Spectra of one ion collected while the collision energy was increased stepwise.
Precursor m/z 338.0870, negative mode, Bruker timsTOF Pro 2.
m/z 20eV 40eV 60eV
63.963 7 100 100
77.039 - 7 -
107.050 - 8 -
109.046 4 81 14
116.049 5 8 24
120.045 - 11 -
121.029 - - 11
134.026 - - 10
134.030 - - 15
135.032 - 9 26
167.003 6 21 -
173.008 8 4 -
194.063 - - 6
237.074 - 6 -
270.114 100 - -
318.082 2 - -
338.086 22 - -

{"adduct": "[M-H]-", "fragments": "121.029 C7H5O2-, 120.045 C7H6NO-, 116.049 C8H6N-, 109.046 C7H6F-, 63.963 O2S-", "formula": "C16H18FNO4S", "name": "N-[(2,5-dimethoxyphenyl)methyl]-1-(2-fluorophenyl)methanesulfonamide", "smiles": "COc1ccc(OC)c(CNS(=O)(=O)Cc2ccccc2F)c1"}
